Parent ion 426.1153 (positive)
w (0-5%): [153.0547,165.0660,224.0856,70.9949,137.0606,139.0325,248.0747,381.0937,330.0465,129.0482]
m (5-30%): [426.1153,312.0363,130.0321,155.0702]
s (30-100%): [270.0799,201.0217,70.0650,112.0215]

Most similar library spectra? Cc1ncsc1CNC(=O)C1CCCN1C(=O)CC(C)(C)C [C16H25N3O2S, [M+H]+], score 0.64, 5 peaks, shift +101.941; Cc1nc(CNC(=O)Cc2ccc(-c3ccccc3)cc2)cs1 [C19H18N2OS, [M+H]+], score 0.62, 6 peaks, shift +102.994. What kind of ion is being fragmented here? [M+H]+. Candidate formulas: C11H25Cl2N5O8 (0.0 ppm), C18H23N3O5S2 (+0.3 ppm), C18H20F5NO3S (-0.9 ppm), C15H24FN3O6S2 (-2.4 ppm), C16H15ClF3N9 (-2.5 ppm); 109 CHNOPSFCl formulas within 5 ppm. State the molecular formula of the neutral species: C18H23N3O5S2. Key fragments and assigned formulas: 270.0799 C12H16NO4S+; 201.0217 C8H9O4S+; 70.0650 C4H8N+. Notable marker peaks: 70.0650 = pyrrolinium (proline/pyrrolidine immonium). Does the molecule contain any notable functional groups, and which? amide; methoxy; sulfonamide; benzene ring; pyrrolidine; thiazole. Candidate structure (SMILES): COc1ccc(S(=O)(=O)N2CCCC2C(=O)NCc2csc(C)n2)cc1OC. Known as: 1-[(3,4-DIMETHOXYPHENYL)SULFONYL]-N-[(2-METHYL-1,3-THIAZOL-4-YL)METHYL]PROLINAMIDE. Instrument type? Orbitrap ID-X. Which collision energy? NCE 30.
